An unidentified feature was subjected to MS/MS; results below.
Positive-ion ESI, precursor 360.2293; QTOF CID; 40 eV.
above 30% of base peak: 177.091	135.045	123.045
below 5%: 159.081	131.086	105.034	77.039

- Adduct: [M+H]+
- If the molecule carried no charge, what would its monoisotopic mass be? 359.2209
- The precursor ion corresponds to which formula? C20H30N3O3+
- Major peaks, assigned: 177.091 C11H13O2+, 135.045 C8H7O2+, 123.045 C7H7O2+
- Formula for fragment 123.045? C7H7O2+
- m/z 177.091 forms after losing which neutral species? C9H17N3O
- Write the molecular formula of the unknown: C20H29N3O3
- Unsaturation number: 8
- Identify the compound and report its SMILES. CC(C)N1C(=O)NC2CN(Cc3ccc4c(c3)OCCCCO4)CCC21
